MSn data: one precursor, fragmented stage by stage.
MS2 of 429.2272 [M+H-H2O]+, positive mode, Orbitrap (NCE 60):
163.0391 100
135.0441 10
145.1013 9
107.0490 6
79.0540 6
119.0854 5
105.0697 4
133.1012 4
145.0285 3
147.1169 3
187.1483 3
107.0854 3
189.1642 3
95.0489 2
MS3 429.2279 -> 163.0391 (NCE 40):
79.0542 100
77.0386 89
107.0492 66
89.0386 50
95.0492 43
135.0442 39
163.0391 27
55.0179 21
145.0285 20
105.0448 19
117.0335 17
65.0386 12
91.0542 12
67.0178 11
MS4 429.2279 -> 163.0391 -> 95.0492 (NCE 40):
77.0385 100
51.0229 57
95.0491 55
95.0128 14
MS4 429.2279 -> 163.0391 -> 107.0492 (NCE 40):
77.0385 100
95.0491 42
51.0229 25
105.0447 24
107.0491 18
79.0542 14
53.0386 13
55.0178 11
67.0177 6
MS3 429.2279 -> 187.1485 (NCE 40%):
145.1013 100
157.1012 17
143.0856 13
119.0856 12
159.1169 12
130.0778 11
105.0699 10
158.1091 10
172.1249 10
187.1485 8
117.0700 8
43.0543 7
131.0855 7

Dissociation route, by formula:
C25H33O6+ -(C16H26O3)-> C9H7O3+ -(C3O2)-> C6H7O+
C25H33O6+ -(C16H26O3)-> C9H7O3+ -(C2O2)-> C7H7O+
C25H33O6+ -(C11H14O6)-> C14H19+
Q: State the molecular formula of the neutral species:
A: C25H34O7
Q: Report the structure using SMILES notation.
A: CC(=O)OC1C(O)CC2(C)C(CCC(C)C23Cc2c(O)cc(CO)c(C=O)c2O3)C1(C)C
Q: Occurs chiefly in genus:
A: Stachybotrys
